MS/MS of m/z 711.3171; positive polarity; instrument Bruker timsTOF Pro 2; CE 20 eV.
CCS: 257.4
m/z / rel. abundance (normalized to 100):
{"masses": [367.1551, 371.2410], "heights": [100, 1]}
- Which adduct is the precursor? [2M+Na]+
- Based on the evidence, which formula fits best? C18H21FN4O2
